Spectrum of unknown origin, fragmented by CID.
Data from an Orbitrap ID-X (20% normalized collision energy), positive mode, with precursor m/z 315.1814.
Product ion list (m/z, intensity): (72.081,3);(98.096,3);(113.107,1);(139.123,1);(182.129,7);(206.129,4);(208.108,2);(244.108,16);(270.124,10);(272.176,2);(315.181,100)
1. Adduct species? [M+H]+
2. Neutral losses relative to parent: C2H7N (dimethylamine or ethylamine) to 270.124
3. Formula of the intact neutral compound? C17H22N4O2
4. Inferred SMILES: CCN1CCN(c2cc(=O)n(-c3cccc(C)c3)c(=O)[nH]2)CC1
